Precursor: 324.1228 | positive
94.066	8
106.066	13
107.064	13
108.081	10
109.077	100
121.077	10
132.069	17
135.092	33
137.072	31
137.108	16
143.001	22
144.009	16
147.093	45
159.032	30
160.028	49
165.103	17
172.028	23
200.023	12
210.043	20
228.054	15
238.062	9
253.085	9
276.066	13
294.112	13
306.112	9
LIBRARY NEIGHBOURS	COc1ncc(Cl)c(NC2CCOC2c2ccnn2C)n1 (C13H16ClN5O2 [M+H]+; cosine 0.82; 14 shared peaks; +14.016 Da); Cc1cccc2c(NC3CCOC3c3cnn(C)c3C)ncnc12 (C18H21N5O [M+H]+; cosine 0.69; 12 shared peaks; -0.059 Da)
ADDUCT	[M+H]+
FORMULA	C14H18ClN5O2
FRAGMENTS	160.028 C5H7ClN3O+, 135.092 C8H11N2+, 109.077 C6H9N2+
NAME	5-chloro-N-[(2R,3S)-2-(1,5-dimethyl-1H-pyrazol-4-yl)oxolan-3-yl]-2-methoxypyrimidin-4-amine
SMILES	COc1ncc(Cl)c(NC2CCOC2c2cnn(C)c2C)n1
INSTRUMENT	Bruker timsTOF Pro 2
COLLISION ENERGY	40 eV
CCS	174.2
